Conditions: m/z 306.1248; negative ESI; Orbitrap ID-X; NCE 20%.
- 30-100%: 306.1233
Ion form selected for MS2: [M-H]-
Candidate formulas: C18H17N3O2 (0.0 ppm), C15H21ClF3N (+2.0 ppm), C10H21N5O4S (+2.1 ppm), C13H20F3N3S (-3.0 ppm), C15H18FN3O3 (-3.7 ppm); 16 CHNOPSFCl formulas within 5 ppm
Give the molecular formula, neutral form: C18H17N3O2
